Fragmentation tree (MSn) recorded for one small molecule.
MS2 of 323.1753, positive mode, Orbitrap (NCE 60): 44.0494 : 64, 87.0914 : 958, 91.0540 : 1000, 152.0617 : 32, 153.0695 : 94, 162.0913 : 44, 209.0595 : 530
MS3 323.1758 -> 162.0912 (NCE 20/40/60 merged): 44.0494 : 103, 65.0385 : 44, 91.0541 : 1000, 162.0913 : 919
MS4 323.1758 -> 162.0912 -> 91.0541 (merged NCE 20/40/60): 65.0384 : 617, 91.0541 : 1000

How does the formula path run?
C20H23N2O2+ -(C10H11NO)-> C10H12NO+ -(C3H5NO)-> C7H7+
Q: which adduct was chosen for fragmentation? [M+H]+
What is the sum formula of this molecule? C20H22N2O2
Assigned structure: O=C(Cc1ccccc1)N1CCN(C(=O)Cc2ccccc2)CC1
Name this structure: 1,4-bis(phenylacetyl)piperazine
